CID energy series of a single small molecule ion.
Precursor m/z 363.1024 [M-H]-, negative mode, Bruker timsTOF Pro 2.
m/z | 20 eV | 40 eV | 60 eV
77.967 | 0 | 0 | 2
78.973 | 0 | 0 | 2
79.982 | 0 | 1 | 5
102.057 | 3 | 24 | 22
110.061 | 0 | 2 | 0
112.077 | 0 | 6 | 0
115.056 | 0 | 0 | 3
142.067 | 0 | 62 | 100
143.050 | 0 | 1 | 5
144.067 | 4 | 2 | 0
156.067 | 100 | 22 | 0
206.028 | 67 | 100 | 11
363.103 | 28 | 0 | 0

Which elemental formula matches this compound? C17H20N2O5S
Structure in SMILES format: CC(C)(NC(=O)CCNS(=O)(=O)c1ccc2ccccc2c1)C(=O)O
